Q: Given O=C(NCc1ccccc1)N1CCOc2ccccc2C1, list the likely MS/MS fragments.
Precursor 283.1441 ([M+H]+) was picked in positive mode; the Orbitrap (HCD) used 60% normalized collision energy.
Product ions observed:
m/z 44.049,63% 56.049,42% 57.057,7% 65.038,3% 77.038,3% 79.054,5% 91.054,100% 93.069,9% 95.049,9% 103.054,7% 105.069,43% 107.049,9% 121.064,10% 133.064,9% 150.091,4% 179.061,3%.
